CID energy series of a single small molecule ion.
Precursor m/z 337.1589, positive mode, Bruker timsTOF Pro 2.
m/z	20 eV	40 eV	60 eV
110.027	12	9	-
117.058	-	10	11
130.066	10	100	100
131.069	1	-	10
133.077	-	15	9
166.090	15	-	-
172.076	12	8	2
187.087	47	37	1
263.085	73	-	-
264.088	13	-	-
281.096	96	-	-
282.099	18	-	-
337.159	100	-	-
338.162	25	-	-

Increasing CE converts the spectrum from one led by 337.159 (C17H25N2O3S+) to one led by 130.066 (C9H8N+).
ADDUCT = [M+H]+
FRAGMENTS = 281.096 C13H17N2O3S+; 263.085 C13H15N2O2S+; 187.087 C11H11N2O+; 172.076 C11H10NO+; 166.090 C6H16NO2S+; 130.066 C9H8N+; 117.058 C8H7N+; 110.027 C2H8NO2S+
FORMULA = C17H24N2O3S
SMILES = c1cn(CCC(=O)NCCS(=O)(=O)C(C)(C)C)c2ccccc12
